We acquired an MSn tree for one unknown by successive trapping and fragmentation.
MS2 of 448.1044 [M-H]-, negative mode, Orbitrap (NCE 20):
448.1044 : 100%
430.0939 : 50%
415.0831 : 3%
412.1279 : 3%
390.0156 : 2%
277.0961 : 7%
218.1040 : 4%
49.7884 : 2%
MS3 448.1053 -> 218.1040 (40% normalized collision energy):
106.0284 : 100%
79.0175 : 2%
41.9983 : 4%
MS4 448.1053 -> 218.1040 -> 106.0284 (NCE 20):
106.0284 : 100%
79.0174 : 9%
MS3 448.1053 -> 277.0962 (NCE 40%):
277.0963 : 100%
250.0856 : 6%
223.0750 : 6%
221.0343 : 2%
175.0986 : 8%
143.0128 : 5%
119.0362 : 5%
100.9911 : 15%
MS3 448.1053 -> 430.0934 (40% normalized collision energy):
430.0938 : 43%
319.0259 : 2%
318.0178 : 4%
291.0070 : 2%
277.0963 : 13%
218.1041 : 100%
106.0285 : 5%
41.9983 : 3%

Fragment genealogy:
C19H20Cl2N7O2- -(H2O)-> C19H18Cl2N7O-
1. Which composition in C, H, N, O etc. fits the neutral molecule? C19H21Cl2N7O2
2. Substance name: JAK/HDAC-IN-1
3. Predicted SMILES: O=C(CCCCCn1cc(Nc2ncc(Cl)c(Nc3ccc(Cl)cc3)n2)cn1)NO
